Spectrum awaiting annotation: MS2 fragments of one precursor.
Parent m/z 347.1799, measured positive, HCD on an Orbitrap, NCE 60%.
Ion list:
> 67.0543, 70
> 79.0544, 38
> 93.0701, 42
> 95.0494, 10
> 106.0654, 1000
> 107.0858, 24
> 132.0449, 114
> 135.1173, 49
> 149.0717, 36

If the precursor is [M+H]+, then M = 347.1799 - 1.0073 = 346.1726 Da.
Mass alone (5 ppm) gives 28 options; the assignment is C19H26N2O2S, error +3.2 ppm, RDBE 8.
Consistent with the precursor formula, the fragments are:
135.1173 C10H15+, loss of C9H12N2O2S
132.0449 C8H6NO+, loss of C11H21NOS
106.0654 C7H8N+, loss of C12H19NO2S
93.0701 C7H9+, loss of C12H18N2O2S
67.0543 C5H7+, loss of C14H20N2O2S
Substructure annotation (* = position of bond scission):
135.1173 *C1CC2CC1C1CCCC21
132.0449 *Cc1ccccc1NC(*)=O
106.0654 *Cc1ccccc1N*
67.0543 *C1CCCC1*
Result: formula C19H26N2O2S, SMILES C[S+]([O-])Cc1ccccc1NC(=O)NC1CC2CC1C1CCCC21
